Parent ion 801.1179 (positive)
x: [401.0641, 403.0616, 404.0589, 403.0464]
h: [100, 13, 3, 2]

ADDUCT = [2M+H]+
FORMULA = C19H16N2O4S2
RDBE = 13
INSTRUMENT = Bruker timsTOF Pro 2
COLLISION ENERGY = 20 eV
CCS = 264.3
